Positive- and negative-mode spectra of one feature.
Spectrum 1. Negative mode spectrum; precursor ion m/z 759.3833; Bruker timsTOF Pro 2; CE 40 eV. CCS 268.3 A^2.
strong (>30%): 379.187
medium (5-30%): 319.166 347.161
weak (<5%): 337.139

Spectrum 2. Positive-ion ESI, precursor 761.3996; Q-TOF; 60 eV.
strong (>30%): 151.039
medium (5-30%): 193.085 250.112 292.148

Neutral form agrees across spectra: 380.1953 from 759.3833 as [2M-H]-, 380.1962 from 761.3996 as [2M+H]+.
1. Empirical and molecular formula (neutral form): C19H28N2O6
2. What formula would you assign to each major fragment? from the [2M+H]+ precursor, 193.085 C11H13O3+, 151.039 C8H7O3+
3. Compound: 2-[({4-[3-methoxy-4-(propan-2-yloxy)benzoyl]morpholin-2-yl}methyl)(methyl)amino]acetic acid
4. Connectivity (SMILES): COc1cc(C(=O)N2CCOC(CN(C)CC(=O)O)C2)ccc1OC(C)C
